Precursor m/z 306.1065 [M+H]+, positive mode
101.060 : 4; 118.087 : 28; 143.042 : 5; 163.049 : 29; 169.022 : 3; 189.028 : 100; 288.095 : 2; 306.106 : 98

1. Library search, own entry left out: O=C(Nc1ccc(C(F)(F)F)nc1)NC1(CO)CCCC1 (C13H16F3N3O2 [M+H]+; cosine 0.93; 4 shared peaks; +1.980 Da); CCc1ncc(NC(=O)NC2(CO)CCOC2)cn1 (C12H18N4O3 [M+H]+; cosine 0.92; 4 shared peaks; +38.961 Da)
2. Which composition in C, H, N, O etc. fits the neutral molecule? C12H14F3N3O3
3. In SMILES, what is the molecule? O=C(Nc1ccc(C(F)(F)F)nc1)NC1(CO)CCOC1
4. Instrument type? Bruker timsTOF Pro 2
5. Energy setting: 20 eV
6. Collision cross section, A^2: 165.1
